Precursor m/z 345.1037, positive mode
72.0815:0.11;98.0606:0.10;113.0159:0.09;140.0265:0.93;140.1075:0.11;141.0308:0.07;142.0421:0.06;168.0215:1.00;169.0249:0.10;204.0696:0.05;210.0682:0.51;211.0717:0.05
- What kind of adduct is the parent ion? [M+H]+
- Formulas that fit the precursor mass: C15H21ClN2O3S (+0.8 ppm), C8H21ClN8OS2 (-1.2 ppm), C21H16N2OS (-5.6 ppm), C7H17ClF4N6O3 (-6.6 ppm), C10H19Cl2FN6O2 (+9.8 ppm); 94 CHNOPSFCl formulas within 10 ppm
- Provide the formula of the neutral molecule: C15H21ClN2O3S
- Best-matching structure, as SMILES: Cc1ccc(Cl)c(NC(=O)CCCS(=O)(=O)N2CCCC2)c1
- Instrument: Bruker timsTOF Pro 2
- CE: 40 eV
- CCS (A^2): 178.6
